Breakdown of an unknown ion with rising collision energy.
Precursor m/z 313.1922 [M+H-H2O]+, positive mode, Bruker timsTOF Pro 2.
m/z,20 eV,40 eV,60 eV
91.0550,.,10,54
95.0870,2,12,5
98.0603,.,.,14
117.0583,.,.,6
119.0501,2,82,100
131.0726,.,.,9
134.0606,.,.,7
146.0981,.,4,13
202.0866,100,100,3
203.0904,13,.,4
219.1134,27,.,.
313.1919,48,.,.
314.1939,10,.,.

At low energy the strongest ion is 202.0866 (C12H12NO2+), but at high energy 119.0501 (C8H7O+) outgrows it.
- Exercise: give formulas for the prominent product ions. 219.1134 C12H15N2O2+; 202.0866 C12H12NO2+; 146.0981 C10H12N+; 119.0501 C8H7O+; 98.0603 C5H8NO+; 95.0870 C7H11+; 91.0550 C7H7+
- Predicted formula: C19H26N2O3
- Enter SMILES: O=C(NCC1(O)CCCCC1)c1cccc(CN2CCCC2=O)c1
